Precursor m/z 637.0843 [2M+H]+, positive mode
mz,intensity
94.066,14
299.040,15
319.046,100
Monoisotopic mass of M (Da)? 318.0383. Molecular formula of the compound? C13H10ClF3N2O2. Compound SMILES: Cn1ccc(Cn2cc(C(F)(F)F)cc(Cl)c2=O)cc1=O. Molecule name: 3-chloro-1-[(1-methyl-2-oxo-1,2-dihydropyridin-4-yl)methyl]-5-(trifluoromethyl)-1,2-dihydropyridin-2-one. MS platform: Bruker timsTOF Pro 2. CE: 20/40/60 eV combined. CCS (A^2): 212.7.
